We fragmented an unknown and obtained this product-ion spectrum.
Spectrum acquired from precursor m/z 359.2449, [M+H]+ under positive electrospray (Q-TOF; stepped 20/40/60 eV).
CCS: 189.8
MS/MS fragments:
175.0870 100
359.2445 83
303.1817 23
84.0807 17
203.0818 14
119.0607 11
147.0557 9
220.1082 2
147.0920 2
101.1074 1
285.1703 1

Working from [M+H]+: M = 359.2449 - 1.0073 = 358.2376 Da.
We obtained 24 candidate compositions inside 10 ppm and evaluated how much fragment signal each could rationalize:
C20H30N4O2 +2.1 ppm, 99%
C10H28F2N10O2 +3.2 ppm, 32%
C17H34ClF3N2 +3.8 ppm, 21%
C15H31ClN8 +4.5 ppm, 79%
C15H30F4N4O +5.7 ppm, 24%
Most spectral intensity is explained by C20H30N4O2; it sits at +2.1 ppm with RDBE 8.
Fragment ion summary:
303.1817 C16H23N4O2+, loss of butene (C4H8)
203.0818 C11H11N2O2+, loss of C9H20N2
175.0870 C10H11N2O+, loss of C10H20N2O
119.0607 C7H7N2+, loss of C13H24N2O2
84.0807 C5H10N+, loss of C15H21N3O2; tetrahydropyridinium (piperidine type)
Which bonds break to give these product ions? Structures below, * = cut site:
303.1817 *N1CCC(NC(=O)Cn2c(=O)n(CC)c3ccccc32)CC1
203.0818 *C(=O)Cn1c(=O)n(CC)c2ccccc21
175.0870 *Cn1c(=O)n(CC)c2ccccc21
Answer: C20H30N4O2, CCn1c(=O)n(CC(=O)NC2CCN(C(C)(C)C)CC2)c2ccccc21
